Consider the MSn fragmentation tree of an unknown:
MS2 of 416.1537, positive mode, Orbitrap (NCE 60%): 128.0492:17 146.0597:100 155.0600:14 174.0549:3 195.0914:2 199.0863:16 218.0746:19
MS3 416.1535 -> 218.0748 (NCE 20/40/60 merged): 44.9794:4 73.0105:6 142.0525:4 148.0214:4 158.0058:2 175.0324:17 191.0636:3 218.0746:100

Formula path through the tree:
C23H22N5OS+ -(C12H10N2O)-> C11H12N3S+
adduct	[M+H]+
formula	C23H21N5OS
smiles	Cc1csc(-c2ccc(N3CCN(C(=O)c4ccc5ccccc5n4)CC3)nc2)n1
name	2-{4-[5-(4-METHYL-1,3-THIAZOL-2-YL)PYRIDIN-2-YL]PIPERAZINE-1-CARBONYL}QUINOLINE
